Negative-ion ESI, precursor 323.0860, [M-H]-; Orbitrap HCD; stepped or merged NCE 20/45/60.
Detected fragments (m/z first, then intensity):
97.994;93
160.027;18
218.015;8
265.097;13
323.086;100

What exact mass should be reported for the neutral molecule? 324.0932
Formula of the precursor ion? C18H15N2O2S-
Determine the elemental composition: C18H16N2O2S
Report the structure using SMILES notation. O=C(Nc1nccs1)c1ccc(OCCc2ccccc2)cc1
